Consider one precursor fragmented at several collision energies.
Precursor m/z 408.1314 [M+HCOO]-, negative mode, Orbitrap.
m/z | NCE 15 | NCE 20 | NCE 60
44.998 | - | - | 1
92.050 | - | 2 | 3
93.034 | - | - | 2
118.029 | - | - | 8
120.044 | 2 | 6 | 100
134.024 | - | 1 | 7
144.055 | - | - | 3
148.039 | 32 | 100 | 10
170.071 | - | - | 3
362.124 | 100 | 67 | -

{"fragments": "362.124 C19H16N5O3-", "formula": "C19H17N5O3", "smiles": "Cn1nc(-c2cccnc2)cc1CNC(=O)Cn1c(=O)oc2ccccc21"}
